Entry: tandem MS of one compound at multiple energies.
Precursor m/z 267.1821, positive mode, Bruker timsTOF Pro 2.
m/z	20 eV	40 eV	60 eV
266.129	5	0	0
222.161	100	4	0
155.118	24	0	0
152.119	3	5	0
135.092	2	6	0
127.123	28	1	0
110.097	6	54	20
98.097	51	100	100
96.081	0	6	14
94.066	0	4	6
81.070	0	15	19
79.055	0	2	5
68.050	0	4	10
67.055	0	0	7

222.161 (C12H20N3O+) rules the low-energy spectrum, and 98.097 (C6H12N+) rules the high-energy one.
Adduct	[M+H]+
Formula	C13H22N4O2
Smiles	N(C)(Cc1noc(CCC)n1)C1(C(N)=O)CCCC1
